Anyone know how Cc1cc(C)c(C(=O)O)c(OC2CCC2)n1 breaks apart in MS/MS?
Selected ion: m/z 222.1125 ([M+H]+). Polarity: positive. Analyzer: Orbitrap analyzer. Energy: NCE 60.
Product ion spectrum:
less abundant, 5-30% | 150.0550 [C8H8NO2+]	168.0656 [C8H10NO3+]	55.0542 [C4H7+]	53.0385 [C4H5+]	42.0338	67.0541	93.0573 [C6H7N+]
abundant, >30% | 94.0650 [C6H8N+]
